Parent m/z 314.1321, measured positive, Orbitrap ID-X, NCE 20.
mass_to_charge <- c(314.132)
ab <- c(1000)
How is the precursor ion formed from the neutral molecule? [M+H]+
What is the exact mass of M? 313.1249
Neutral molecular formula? C17H19N3OS
